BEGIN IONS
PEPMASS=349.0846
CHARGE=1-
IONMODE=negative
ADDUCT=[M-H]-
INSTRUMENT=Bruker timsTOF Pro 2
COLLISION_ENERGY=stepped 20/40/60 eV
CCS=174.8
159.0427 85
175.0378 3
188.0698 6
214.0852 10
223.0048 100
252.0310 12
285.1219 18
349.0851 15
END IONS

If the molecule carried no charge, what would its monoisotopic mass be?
350.0912
From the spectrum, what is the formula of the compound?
C14H17F3N2O3S
Annotate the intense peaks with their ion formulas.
252.0310 C9H9F3NO2S-; 223.0048 C8H6F3O2S-; 159.0427 C8H6F3-
How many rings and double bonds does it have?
6
Annotated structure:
Cc1ccc(S(=O)(=O)N(C)CC(=O)NC2CC2)cc1C(F)(F)F
